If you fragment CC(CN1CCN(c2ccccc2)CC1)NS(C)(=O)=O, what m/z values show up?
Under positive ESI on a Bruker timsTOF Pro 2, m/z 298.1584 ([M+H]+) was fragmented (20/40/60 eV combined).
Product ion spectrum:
short (<5%): 70.065 [C4H8N+]; 118.065 [C8H8N+]; 136.043 [C4H10NO2S+]; 163.123 [C10H15N2+]; 175.123 [C11H15N2+]; 179.085
medium (5-30%): 77.039 [C6H5+]; 98.097 [C6H12N+]; 104.050 [C7H6N+]; 120.081 [C8H10N+]; 132.081 [C9H10N+]; 160.100 [C10H12N2+]; 203.154 [C13H19N2+]
tall (>30%): 298.159 [C14H24N3O2S+]
